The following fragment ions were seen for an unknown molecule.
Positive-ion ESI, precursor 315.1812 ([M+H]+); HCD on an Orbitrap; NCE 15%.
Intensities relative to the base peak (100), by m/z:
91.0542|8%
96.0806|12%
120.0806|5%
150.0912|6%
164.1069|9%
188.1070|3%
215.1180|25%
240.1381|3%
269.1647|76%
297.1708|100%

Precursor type [M+H]+; M(neutral) = 315.1812 - 1.0073 = 314.1739 Da.
16 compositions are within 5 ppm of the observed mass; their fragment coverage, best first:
C17H22N4O2 -1.1 ppm, 100%
C8H24FN8O2P -1.5 ppm, 95%
C9H24ClFN8O -2.0 ppm, 86%
C9H26N6O4S +1.0 ppm, 72%
Result: C17H22N4O2 explains the most MS/MS signal at -1.1 ppm, RDBE 9.
With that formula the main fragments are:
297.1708 C17H21N4O+, loss of water (H2O)
164.1069 C10H14NO+, loss of C7H9N3O
150.0912 C9H12NO+, loss of C8H11N3O
120.0806 C8H10N+, loss of C9H13N3O2
96.0806 C6H10N+, loss of C11H13N3O2
91.0542 C7H7+, loss of C10H16N4O2; benzyl/tropylium
Fragmentation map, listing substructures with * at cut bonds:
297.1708 *C(C)(C)c1cn(CC2CC(=O)N(Cc3ccccc3)C2)nn1
164.1069 *CC(=O)N(C*)Cc1ccccc1
120.0806 *CN(*)Cc1ccccc1
91.0542 *Cc1ccccc1
Correct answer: CC(C)(O)c1cn(CC2CC(=O)N(Cc3ccccc3)C2)nn1 with formula C17H22N4O2
